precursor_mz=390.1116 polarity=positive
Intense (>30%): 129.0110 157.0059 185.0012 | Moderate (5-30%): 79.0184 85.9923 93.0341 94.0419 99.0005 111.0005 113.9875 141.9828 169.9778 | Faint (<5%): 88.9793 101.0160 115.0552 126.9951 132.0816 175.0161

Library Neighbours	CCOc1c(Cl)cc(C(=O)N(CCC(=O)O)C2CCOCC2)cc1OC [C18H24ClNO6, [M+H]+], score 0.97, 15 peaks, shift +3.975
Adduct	[M+H]+
Neutral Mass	389.1030
Formula	C20H20ClNO5
Precursor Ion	C20H21ClNO5+
Fragments	185.0012 C8H6ClO3+; 157.0059 C7H6ClO2+; 129.0110 C6H6ClO+
Smiles	CCOc1c(Cl)cc(C(=O)NC2(C(=O)O)Cc3ccccc3C2)cc1OC
Instrument	Bruker timsTOF Pro 2
Collision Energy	60 eV
Ccs	190.7
